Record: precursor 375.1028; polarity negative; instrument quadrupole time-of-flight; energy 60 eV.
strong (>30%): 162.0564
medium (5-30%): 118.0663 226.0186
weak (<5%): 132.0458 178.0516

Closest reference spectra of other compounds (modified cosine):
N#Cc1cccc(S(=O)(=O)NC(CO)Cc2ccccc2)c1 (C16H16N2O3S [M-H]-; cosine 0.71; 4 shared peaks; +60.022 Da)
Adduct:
[M-H]-
Candidate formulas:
C12H26Cl2N4O3S (-0.5 ppm), C18H20N2O5S (+2.1 ppm), C21H25ClS2 (+3.9 ppm); 135 CHNOPSFCl formulas within 10 ppm
What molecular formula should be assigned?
C18H20N2O5S
Interpret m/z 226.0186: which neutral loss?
C9H11NO
List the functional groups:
aniline nitrogen, sulfonamide, carbamate, benzene ring
Which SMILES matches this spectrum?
CC(C)Oc1ccc(NS(=O)(=O)c2ccc(N3CCOC3=O)cc2)cc1
